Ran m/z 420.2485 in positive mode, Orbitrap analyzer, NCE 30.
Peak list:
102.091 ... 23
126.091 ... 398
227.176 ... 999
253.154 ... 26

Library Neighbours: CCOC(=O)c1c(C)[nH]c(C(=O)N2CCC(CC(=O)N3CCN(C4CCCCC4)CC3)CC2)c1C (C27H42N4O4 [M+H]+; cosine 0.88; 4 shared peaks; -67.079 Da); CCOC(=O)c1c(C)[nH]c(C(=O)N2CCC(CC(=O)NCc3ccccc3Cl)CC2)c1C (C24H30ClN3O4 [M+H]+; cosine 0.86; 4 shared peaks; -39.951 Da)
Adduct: [M+H]+
Formula: C22H33N3O5
Fragments: 227.176 C12H23N2O2+, 126.091 C7H12NO+
Smiles: CCOC(=O)c1c(C)[nH]c(C(=O)N2CCC(CC(=O)NCC3CCCO3)CC2)c1C
